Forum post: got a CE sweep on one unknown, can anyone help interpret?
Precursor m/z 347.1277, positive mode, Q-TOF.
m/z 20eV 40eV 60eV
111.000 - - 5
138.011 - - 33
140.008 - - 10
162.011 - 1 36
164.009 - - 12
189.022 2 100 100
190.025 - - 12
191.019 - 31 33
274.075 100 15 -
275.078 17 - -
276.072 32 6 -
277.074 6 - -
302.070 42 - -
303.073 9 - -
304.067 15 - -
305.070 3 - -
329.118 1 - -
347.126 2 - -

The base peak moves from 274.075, C14H13ClN3O+, at the lowest energy to 189.022, C10H6ClN2+, at the highest.
- PRECURSOR_TYPE: [M+H]+
- Which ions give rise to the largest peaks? 302.070 C15H13ClN3O2+; 274.075 C14H13ClN3O+; 189.022 C10H6ClN2+
- What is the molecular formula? C17H19ClN4O2
- Structure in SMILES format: CCNC(=O)CN(CC)C(=O)c1ccnc(-c2ccc(Cl)cc2)n1
